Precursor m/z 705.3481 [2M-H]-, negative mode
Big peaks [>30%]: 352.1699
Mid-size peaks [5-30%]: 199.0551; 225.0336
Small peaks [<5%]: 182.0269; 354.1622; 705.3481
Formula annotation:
C17H27N3O3S
Deduce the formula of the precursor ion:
C34H53N6O6S2-
How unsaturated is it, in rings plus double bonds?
6
Translate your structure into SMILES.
CC(NC(=O)NC1CCCCCCC1)c1cccc(S(N)(=O)=O)c1
Instrument:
Bruker timsTOF Pro 2
Energy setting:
20/40/60 eV combined
Collision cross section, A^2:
261.6
